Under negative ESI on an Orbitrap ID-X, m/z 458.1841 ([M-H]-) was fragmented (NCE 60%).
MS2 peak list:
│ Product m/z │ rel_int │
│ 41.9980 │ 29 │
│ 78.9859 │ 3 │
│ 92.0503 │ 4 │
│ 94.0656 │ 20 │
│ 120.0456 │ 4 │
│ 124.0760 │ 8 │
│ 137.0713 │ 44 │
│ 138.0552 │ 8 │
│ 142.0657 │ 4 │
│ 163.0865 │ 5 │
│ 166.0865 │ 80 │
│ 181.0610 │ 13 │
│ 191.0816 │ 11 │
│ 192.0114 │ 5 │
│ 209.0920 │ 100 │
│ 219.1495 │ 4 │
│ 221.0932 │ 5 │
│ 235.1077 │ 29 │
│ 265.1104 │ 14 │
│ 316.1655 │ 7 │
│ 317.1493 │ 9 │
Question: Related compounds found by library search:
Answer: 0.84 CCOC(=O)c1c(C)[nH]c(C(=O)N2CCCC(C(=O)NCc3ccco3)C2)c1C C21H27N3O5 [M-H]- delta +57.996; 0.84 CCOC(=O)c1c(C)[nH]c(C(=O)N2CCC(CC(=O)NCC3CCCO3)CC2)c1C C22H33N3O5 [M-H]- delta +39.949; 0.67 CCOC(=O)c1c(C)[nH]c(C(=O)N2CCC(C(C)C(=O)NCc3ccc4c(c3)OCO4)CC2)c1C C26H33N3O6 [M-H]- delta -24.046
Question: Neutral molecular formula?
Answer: C24H30ClN3O4
Question: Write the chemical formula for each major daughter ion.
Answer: 265.1104 C14H18ClN2O-; 235.1077 C12H15N2O3-; 209.0920 C10H13N2O3-; 181.0610 C8H9N2O3-; 166.0865 C9H12NO2-; 137.0713 C7H9N2O-; 94.0656 C6H8N-; 41.9980 CNO-
Question: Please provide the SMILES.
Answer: CCOC(=O)c1c(C)[nH]c(C(=O)N2CCC(CC(=O)NCc3ccccc3Cl)CC2)c1C
